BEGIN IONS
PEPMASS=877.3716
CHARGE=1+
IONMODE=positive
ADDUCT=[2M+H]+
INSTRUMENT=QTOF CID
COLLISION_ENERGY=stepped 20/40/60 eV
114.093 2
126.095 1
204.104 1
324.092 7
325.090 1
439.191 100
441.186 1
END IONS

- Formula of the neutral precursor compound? C21H30N2O6S
- Can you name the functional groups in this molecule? ester, amide, sulfone, methoxy, tertiary amine, benzene ring, morpholine
- Translate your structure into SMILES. C1(NC(=O)c2ccc(CN3CC(C)OC(C)C3)cc2)(C(=O)OC)CCS(=O)(=O)CC1
